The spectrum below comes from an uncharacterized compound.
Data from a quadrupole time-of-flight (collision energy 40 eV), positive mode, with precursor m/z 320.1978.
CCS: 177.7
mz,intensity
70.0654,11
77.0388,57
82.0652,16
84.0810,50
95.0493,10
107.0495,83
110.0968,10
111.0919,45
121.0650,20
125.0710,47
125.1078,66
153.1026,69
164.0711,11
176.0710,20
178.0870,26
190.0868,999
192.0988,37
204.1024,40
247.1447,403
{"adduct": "[M+H]+", "formula": "C17H25N3O3", "smiles": "CC(C(=O)N(C)C)N1CCCN(C(=O)Oc2ccccc2)CC1"}
